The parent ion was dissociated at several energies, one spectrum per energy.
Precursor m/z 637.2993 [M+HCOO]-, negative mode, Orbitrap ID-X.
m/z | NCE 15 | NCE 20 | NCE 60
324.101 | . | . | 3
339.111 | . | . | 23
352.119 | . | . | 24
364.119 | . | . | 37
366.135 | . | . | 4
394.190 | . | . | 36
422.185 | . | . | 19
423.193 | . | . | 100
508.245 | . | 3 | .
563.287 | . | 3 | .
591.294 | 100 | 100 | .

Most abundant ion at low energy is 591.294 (C32H35N10O2-); at high energy it is 423.193 (C25H23N6O-).
1. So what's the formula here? C32H36N10O2
2. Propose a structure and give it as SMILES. CN1CCN(c2ccc3nc(-c4ccc5nc(-c6cccc(OCCCC(=O)NCCCN=[N+]=[N-])c6)[nH]c5c4)[nH]c3c2)CC1
3. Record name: Targapremir-210
